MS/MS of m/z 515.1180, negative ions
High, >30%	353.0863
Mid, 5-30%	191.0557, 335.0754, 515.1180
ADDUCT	[M-H]-
FORMULA	C25H24O12
FRAGMENTS	353.0863 C16H17O9-, 335.0754 C16H15O8-, 191.0557 C7H11O6-
NEUTRAL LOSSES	C9H6O3 (a caffeoyl unit) to 353.0863
NP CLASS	Shikimates and Phenylpropanoids; Phenylpropanoids (C6-C3); Cinnamic acids and derivatives
SMILES	O=C(C=Cc1ccc(O)c(O)c1)OC1CC(OC(=O)C=Cc2ccc(O)c(O)c2)(C(=O)O)CC(O)C1O
NAME	Cynarin
MAIN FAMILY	Asteraceae
INSTRUMENT	Orbitrap ID-X
COLLISION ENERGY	NCE 15
